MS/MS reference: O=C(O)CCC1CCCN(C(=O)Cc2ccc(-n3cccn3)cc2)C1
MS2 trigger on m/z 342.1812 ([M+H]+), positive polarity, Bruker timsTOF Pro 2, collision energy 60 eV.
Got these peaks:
96.0810[100%]
157.0764[93%]
130.0653[39%]
128.0622[23%]
140.1074[16%]
103.0546[13%]
127.0544[10%]
90.0464[7%]
